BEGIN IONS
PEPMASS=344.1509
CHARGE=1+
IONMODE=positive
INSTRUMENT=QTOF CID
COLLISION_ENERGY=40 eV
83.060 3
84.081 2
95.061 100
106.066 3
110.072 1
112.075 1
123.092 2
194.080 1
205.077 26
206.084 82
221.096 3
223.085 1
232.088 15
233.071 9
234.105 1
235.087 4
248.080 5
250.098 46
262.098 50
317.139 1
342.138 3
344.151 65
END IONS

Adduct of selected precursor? [M+H]+. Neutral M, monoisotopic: 343.1433. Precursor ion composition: C20H18N5O+. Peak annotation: 262.098 C16H12N3O+, 250.098 C15H12N3O+, 206.084 C14H10N2+, 205.077 C14H9N2+, 95.061 C5H7N2+. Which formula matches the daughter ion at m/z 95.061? C5H7N2+. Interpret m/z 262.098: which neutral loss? C4H6N2. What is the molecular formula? C20H17N5O. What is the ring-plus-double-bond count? 15. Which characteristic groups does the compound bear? amide, benzene ring, pyridine, pyrazole. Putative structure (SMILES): Cn1nccc1CNC(=O)c1cc(-c2ccncc2)nc2ccccc12.
